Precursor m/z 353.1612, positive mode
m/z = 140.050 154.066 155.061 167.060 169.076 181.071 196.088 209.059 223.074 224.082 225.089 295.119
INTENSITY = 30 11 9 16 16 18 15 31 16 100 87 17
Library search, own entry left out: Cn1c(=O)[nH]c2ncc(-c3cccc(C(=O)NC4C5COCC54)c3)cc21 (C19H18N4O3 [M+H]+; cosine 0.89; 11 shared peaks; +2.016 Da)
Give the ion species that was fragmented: [M+H]+
Formulas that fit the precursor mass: C19H20N4O3 (+1.1 ppm), C16H21FN4O4 (-2.2 ppm), C19H28O2S2 (+2.4 ppm), C18H25ClN2O3 (-4.1 ppm); 60 CHNOPSFCl formulas within 10 ppm
Which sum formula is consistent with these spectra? C19H20N4O3
Main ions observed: 295.119 C16H15N4O2+; 224.082 C13H10N3O+; 196.088 C12H10N3+; 140.050 C10H6N+
IHD? 12
2D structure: Cn1c(=O)[nH]c2ncc(-c3cccc(C(=O)NC4CC(C)(O)C4)c3)cc21
Which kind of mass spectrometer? Bruker timsTOF Pro 2
CE: 60 eV
CCS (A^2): 202.4
